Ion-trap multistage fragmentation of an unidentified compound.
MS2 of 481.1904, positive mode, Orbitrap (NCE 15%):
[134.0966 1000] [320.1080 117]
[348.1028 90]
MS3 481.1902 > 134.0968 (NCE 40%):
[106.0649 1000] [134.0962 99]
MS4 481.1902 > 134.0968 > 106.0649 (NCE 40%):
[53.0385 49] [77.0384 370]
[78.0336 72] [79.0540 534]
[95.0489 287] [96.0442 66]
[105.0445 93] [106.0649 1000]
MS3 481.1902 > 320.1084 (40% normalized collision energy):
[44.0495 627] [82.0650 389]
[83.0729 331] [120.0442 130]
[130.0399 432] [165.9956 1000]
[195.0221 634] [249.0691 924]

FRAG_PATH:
C25H29N4O4S+ -(C16H17N3O4S)-> C9H12N+ -(C2H4)-> C7H8N+
Q: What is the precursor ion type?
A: [M+H]+
Q: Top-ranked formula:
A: C25H28N4O4S
Q: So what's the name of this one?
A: 1-(4-CYANOBENZENESULFONYL)-N-[1-OXO-1-(1,2,3,4-TETRAHYDROQUINOLIN-1-YL)PROPAN-2-YL]PIPERIDINE-4-CARBOXAMIDE
Q: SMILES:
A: CC(NC(=O)C1CCN(S(=O)(=O)c2ccc(C#N)cc2)CC1)C(=O)N1CCCc2ccccc21
